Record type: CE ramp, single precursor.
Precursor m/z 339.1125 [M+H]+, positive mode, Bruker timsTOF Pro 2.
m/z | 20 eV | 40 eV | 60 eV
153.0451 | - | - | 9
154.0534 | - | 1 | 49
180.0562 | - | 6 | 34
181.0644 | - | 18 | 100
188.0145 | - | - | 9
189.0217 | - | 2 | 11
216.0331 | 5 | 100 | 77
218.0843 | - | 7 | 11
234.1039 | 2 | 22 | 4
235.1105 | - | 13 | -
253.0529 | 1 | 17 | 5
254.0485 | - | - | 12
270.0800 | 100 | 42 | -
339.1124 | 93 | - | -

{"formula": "C17H15ClN6", "name": "6-chloro-4-[4-(1H-1,2,4-triazol-1-yl)piperidin-1-yl]quinoline-3-carbonitrile", "smiles": "N#Cc1cnc2ccc(Cl)cc2c1N1CCC(n2cncn2)CC1"}
